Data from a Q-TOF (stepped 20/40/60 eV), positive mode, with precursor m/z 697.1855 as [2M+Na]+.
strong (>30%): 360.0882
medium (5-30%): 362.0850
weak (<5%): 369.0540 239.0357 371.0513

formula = C16H19NO5S
smiles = c1cc(N(C)S(=O)(=O)CCOc2ccc(OC)cc2)ccc1O
name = N-(4-hydroxyphenyl)-2-(4-methoxyphenoxy)-N-methylethane-1-sulfonamide
